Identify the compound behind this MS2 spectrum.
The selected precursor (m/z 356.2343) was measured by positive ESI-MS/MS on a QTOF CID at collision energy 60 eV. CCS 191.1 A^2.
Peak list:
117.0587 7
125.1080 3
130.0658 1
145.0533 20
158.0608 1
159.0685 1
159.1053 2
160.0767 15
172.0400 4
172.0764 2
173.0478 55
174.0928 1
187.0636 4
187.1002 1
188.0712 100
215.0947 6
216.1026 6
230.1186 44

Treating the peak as [M+H]+ leaves a neutral of 356.2343 - 1.0073 = 355.2270 Da.
10 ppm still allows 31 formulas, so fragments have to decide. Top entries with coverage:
C14H29N9S +1.0 ppm, 82%
C21H29N3O2 +2.9 ppm, 97%
C11H27F2N9O2 +4.1 ppm, 67%
C16H30ClN7 +5.4 ppm, 97%
Both C21H29N3O2 and C16H30ClN7 account for the product ions equally. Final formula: C21H29N3O2 (+2.9 ppm, RDBE 9).
How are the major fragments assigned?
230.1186 C14H16NO2+, loss of C7H14N2
216.1026 C13H14NO2+, loss of C8H16N2
215.0947 C13H13NO2+, loss of C8H17N2
188.0712 C11H10NO2+, loss of C10H20N2
187.0636 C11H9NO2+, loss of C10H21N2
160.0767 C10H10NO+, loss of C11H20N2O
These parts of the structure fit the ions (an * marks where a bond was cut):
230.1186 *C(=O)c1c(C)n(CCC)c2ccc(OC)cc12
188.0712 *C(=O)c1c(C)n(*)c2ccc(OC)cc12
187.0636 *C(=O)c1c(C)n(*)c2ccc(OC)cc12
160.0767 *c1c(C)n(*)c2ccc(OC)cc12
Best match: CCCn1c(C)c(C(=O)N2CC3CN(C)CC3C2)c2cc(OC)ccc21 [C21H29N3O2]
